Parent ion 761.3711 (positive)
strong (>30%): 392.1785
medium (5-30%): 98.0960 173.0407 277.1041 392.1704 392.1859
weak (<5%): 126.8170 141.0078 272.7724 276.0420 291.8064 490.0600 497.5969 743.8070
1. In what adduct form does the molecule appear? [2M+Na]+
2. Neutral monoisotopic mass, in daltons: 369.1913
3. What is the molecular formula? C18H23N7O2
4. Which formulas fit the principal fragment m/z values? 98.0960 C6H12N+
5. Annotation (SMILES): Cn1cc(-c2nc(C3CCCCCN3C(=O)CCc3c[nH]cn3)no2)cn1
6. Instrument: Bruker timsTOF Pro 2
7. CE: 60 eV
8. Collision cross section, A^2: 270.0
